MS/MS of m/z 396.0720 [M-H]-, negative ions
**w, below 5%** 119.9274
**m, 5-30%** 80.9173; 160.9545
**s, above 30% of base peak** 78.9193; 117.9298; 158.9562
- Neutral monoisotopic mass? 397.0790
- What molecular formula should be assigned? C20H20BrN3O
- Predicted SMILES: Cc1n[nH]c(C(=O)N2CCCC2Cc2cccc3ccccc23)c1Br
- Instrument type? Bruker timsTOF Pro 2
- CE: 40 eV
- CCS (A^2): 187.1
